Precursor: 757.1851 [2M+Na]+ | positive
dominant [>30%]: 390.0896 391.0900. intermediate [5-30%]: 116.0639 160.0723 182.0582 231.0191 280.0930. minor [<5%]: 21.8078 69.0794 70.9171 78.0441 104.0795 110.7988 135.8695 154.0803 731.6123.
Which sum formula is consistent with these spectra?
C19H17N3O3S
What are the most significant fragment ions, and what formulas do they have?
182.0582 C10H9NNaO+
Candidate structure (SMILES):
Cc1oc(-c2cccs2)nc1C(=O)NC(C)c1ccc2c(c1)CC(=O)N2
MS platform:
Bruker timsTOF Pro 2
Energy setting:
60 eV
Collision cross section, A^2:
268.0
